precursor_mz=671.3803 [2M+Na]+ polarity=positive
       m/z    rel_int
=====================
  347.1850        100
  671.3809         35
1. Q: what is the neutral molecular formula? C19H24N4O
2. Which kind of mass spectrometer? Bruker timsTOF Pro 2
3. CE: 20 eV
4. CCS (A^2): 269.9
